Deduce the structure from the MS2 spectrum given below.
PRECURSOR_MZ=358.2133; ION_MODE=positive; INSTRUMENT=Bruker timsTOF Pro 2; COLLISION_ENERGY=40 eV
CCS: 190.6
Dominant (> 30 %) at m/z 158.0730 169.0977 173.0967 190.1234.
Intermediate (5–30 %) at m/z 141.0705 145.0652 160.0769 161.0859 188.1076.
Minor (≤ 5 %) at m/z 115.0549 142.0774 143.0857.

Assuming [M+H]+, what neutral mass results? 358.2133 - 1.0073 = 357.2060 Da.
Formula: C20H27N3O3, +2.2 ppm, RDBE 9 (one of 41 candidates at 10 ppm).
Diagnostic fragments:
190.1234 C12H16NO+, loss of C8H12N2O2
188.1076 C12H14NO+, loss of C8H14N2O2
173.0967 C12H13O+, loss of C8H15N3O2
169.0977 C8H13N2O2+, loss of C12H15NO
161.0859 C10H11NO+, loss of C10H17N2O2
160.0769 C10H10NO+, loss of C10H18N2O2
145.0652 C10H9O+, loss of C10H19N3O2
143.0857 C11H11+, loss of C9H17N3O3
141.0705 C11H9+, loss of C9H19N3O3
Everything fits c12cc(OC)ccc1CN(C(=O)NCC1CCN(C)C(=O)C1)CC21CC1, a C20H27N3O3 molecule.
